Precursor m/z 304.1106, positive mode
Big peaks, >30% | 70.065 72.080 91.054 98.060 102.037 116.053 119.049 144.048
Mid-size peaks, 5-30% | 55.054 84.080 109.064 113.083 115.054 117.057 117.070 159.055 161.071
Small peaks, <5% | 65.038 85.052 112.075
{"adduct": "[M+H]+", "neutral_mass": "303.1041", "candidate_formulas": "C10H18ClN7S (+0.1 ppm), C12H15F2N3O4 (+0.9 ppm), C15H17N3O2S (-2.7 ppm), C15H14F5N (-4.3 ppm), C9H22ClN3O4S (+4.5 ppm); 22 CHNOPSFCl formulas within 5 ppm", "formula": "C15H17N3O2S", "diagnostic_ions": "70.065 = pyrrolinium (proline/pyrrolidine immonium)", "smiles": "Cc1cccc(-c2nnc(SCC(=O)N3CCCC3)o2)c1", "instrument": "Orbitrap ID-X", "collision_energy": "NCE 60"}
